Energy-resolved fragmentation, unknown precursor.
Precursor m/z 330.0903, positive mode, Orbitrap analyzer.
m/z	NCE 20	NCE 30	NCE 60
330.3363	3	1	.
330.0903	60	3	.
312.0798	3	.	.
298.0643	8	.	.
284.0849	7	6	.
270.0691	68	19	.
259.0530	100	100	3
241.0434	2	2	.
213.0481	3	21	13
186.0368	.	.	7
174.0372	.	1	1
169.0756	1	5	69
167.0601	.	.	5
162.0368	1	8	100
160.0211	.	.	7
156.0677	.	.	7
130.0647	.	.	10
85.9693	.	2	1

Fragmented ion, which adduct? [M+H]+
Which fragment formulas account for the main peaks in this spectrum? 270.0691 C14H12N3OS+; 213.0481 C12H9N2S+
What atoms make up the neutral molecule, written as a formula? C16H15N3O3S
Canonical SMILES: COC(=O)CNC(=O)c1csc(-c2cc3ccccc3n2C)n1
